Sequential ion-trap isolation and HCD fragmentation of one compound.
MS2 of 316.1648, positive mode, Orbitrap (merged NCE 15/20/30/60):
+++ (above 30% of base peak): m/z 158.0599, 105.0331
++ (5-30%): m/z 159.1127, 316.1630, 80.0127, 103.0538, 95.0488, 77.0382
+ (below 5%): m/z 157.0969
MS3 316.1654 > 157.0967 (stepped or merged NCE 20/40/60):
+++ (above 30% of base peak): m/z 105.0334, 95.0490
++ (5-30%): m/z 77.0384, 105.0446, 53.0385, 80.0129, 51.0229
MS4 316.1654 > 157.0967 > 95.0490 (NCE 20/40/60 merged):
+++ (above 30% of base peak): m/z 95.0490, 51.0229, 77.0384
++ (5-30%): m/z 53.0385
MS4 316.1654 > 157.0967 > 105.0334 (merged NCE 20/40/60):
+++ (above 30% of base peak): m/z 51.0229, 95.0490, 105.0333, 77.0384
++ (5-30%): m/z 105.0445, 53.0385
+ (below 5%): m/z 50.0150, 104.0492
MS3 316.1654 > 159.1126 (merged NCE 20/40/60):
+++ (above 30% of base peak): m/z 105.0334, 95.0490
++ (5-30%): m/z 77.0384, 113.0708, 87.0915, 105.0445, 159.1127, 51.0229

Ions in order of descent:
C17H22N3O3+ -(C10H9NO)-> C7H13N2O2+ -(H8N2O)-> C7H5O+
C17H22N3O3+ -(C10H7NO)-> C7H15N2O2+
adduct: [M+H]+
formula: C17H21N3O3
smiles: CCOC(=O)N1CCN(Cc2cnoc2-c2ccccc2)CC1
name: ETHYL 4-[(5-PHENYL-1,2-OXAZOL-4-YL)METHYL]PIPERAZINE-1-CARBOXYLATE
